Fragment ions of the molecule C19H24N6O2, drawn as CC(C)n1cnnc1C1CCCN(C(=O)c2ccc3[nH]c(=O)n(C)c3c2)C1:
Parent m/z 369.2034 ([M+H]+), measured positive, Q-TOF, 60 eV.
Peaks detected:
**INTENSE (over 30%)** 119.0612 / 124.0877 / 147.0561 / 175.0511
**MODERATE (5 to 30%)** 92.0504 / 153.1144
**FAINT (up to 5%)** 166.1349 / 195.1615
